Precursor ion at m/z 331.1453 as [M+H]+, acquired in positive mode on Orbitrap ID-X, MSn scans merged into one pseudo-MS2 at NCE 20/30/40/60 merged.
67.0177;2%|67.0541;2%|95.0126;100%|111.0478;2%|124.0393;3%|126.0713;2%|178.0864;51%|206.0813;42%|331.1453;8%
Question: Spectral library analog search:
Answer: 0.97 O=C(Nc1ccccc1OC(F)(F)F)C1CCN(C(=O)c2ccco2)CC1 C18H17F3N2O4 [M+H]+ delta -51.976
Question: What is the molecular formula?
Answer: C18H19FN2O3
Question: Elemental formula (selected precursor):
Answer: C18H20FN2O3+
Question: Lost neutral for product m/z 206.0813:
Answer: C7H8FN
Question: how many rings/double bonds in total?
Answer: 10
Question: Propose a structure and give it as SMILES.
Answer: Fc1ccccc1N(C)C(=O)C1CCN(C(=O)c2ccoc2)CC1
